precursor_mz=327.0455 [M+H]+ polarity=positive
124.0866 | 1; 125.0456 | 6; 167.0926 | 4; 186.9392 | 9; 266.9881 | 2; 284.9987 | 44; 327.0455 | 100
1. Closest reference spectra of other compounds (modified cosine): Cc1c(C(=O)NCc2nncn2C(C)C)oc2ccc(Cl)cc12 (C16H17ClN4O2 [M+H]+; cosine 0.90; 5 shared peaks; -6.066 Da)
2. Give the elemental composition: C12H15BrN4O2
3. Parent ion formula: C12H16BrN4O2+
4. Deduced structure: Cc1cc(Br)oc1C(=O)NCc1nncn1C(C)C
5. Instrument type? Orbitrap ID-X
6. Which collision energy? 15% (normalized)
